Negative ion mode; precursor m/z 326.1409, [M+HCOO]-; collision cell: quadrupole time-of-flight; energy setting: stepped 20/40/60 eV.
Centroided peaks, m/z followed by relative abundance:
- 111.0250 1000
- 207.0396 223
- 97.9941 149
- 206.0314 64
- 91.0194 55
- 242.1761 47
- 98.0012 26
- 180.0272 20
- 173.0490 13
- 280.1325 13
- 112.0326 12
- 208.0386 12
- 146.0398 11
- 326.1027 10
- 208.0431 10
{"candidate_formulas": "C15H20FNO3 (-0.1 ppm), C12H21F2NO4 (-4.2 ppm), C15H23NO2S (-8.0 ppm); 17 CHNOPSFCl formulas within 10 ppm", "formula": "C15H20FNO3", "fragments": "111.0250 C6H4FO-; 91.0194 C6H3O-", "name": "N-[2-(4-fluorophenoxy)propyl]oxane-4-carboxamide", "smiles": "CC(CNC(=O)C1CCOCC1)Oc1ccc(F)cc1"}
